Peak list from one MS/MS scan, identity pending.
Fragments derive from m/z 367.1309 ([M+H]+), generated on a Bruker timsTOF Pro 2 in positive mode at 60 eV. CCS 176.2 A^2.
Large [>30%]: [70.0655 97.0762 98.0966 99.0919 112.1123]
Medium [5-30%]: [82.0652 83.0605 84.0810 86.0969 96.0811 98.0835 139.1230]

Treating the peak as [M+H]+ leaves a neutral of 367.1309 - 1.0073 = 366.1236 Da.
formula_candidates=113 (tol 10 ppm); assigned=C15H21F3N2O3S; error=+3.1 ppm; rdbe=5
The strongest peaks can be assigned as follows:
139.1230 C8H15N2+, loss of C7H7F3O3S
112.1123 C7H14N+, loss of C8H8F3NO3S
99.0919 C5H11N2+, loss of C10H11F3O3S
98.0966 C6H12N+, loss of C9H10F3NO3S
97.0762 C5H9N2+, loss of C10H13F3O3S
83.0605 C4H7N2+, loss of C11H15F3O3S
70.0655 C4H8N+, loss of C11H14F3NO3S
The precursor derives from 2-methyl-1-{4-[2-(trifluoromethyl)benzenesulfonyl]piperazin-1-yl}propan-2-ol (C15H21F3N2O3S), SMILES CC(C)(O)CN1CCN(S(=O)(=O)c2ccccc2C(F)(F)F)CC1.
